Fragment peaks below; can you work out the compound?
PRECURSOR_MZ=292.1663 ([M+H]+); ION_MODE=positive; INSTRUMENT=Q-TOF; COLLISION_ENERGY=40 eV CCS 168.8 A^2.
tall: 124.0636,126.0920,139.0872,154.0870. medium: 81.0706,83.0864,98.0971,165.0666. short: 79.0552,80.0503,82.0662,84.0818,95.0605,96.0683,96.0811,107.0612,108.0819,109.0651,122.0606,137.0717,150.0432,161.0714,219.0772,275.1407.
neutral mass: 291.1583
formula: C15H21N3O3
groups: amide, lactam, methoxy, pyridine
smiles: COc1ccc(NC(=O)CC2CCCCNC2=O)c(C)n1
name: N-(6-methoxy-2-methylpyridin-3-yl)-2-(2-oxoazepan-3-yl)acetamide
